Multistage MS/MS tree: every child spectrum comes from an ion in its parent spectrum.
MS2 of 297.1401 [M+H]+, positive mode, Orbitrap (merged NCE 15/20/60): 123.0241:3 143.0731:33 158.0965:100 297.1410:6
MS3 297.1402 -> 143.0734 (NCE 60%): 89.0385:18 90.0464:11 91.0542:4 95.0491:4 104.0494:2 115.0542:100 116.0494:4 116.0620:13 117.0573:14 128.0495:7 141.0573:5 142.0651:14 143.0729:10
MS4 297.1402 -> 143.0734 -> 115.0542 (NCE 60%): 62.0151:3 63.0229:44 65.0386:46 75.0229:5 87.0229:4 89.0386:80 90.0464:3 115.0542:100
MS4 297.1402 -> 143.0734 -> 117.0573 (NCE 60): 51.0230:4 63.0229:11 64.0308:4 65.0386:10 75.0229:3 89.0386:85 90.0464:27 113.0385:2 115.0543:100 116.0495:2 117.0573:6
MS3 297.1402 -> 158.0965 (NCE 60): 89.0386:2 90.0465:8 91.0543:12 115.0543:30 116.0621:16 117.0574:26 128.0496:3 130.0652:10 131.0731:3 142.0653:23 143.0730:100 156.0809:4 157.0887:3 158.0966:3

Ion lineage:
C18H18FN2O+ -(C8H9FNO)-> C10H9N+ -(CH2N)-> C9H7+
C18H18FN2O+ -(C8H9FNO)-> C10H9N+ -(C2H2)-> C8H7N+
C18H18FN2O+ -(C7H6FNO)-> C11H12N+
Formula	C18H17FN2O
Smiles	Cc1[nH]c2ccccc2c1CCNC(=O)c1ccccc1F
